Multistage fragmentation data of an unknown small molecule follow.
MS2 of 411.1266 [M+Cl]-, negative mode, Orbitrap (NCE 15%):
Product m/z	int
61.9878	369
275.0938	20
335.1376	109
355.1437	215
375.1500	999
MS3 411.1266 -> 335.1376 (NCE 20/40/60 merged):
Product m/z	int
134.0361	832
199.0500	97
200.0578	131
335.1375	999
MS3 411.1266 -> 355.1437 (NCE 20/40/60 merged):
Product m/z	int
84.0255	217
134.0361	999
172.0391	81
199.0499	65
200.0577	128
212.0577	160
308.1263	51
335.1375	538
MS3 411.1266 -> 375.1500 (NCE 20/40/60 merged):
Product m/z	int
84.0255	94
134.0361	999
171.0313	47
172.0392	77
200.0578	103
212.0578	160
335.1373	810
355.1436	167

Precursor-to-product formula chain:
C16H18ClF2N8O- -(ClF2H3)-> C16H15N8O-
C16H18ClF2N8O- -(ClFH2)-> C16H16FN8O-
C16H18ClF2N8O- -(ClH)-> C16H17F2N8O-
Neutral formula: C16H18F2N8O
Output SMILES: O=C(Nc1cnn(Cc2nnc3n2CCCC3)c1)c1ccnn1CC(F)F
